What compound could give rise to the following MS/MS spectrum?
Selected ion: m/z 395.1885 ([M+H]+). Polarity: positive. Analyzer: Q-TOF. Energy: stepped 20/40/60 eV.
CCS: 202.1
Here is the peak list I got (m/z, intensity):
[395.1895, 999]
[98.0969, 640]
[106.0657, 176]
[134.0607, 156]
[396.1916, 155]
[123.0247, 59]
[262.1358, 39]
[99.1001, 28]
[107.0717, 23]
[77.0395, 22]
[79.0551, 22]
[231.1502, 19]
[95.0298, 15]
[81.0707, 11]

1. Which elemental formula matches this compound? C22H23FN4O2
2. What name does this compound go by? 1-{2-[5-(4-fluorophenyl)-1,2,4-oxadiazol-3-yl]azepan-1-yl}-2-(4-methylpyridin-3-yl)ethan-1-one
3. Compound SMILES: Cc1ccncc1CC(=O)N1CCCCCC1c1noc(-c2ccc(F)cc2)n1
